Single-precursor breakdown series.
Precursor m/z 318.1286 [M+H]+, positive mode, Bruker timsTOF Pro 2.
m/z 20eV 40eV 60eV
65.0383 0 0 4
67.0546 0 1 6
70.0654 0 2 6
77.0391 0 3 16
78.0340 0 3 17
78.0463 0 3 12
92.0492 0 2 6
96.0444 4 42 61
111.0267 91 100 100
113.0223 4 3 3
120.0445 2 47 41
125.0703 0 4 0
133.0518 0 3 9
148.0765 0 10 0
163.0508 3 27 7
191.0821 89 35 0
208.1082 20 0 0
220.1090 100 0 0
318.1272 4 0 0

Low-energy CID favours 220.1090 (C11H14N3O2+), whereas high-energy CID favours 111.0267 (C6H7S+).
FORMULA: C16H19N3O2S
SMILES: Cc1ccc(CNC(=O)N2CCC(Oc3cccnc3)C2)s1
